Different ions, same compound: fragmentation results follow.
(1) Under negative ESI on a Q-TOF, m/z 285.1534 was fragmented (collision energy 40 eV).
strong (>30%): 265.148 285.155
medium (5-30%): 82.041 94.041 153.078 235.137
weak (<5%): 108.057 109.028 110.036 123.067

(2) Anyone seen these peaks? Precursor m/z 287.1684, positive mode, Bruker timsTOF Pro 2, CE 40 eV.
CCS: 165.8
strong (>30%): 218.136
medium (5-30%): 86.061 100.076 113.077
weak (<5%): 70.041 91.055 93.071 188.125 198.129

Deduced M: 286.1607 from 285.1534 as [M-H]-, 286.1611 from 287.1684 as [M+H]+.
Proposed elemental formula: C13H20F2N4O
Write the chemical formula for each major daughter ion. from the [M-H]- precursor, 265.148 C13H18FN4O-; 235.137 C12H16FN4-; 153.078 C6H9N4O-; 94.041 C4H4N3-; 82.041 C3H4N3-
Which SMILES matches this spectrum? FC1(F)CCC(CN2CCOCC2c2nc[nH]n2)CC1
